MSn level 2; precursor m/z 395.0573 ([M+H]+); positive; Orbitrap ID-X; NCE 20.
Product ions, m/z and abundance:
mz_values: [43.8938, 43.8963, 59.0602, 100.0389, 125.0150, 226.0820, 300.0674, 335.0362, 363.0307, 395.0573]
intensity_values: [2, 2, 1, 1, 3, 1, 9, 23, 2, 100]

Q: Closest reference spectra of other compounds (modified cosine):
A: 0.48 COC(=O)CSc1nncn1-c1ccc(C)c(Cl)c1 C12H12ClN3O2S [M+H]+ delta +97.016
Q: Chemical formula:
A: C16H15ClN4O4S
Q: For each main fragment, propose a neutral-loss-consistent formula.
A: 335.0362 C14H12ClN4O2S+
Q: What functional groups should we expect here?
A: ester, methoxy, benzene ring, imidazole, pyrimidine, aryl chloride
Q: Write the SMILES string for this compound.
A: COC(=O)Cn1c(Sc2cccc(Cl)c2)nc2c(=O)n(C)c(=O)n(C)c21
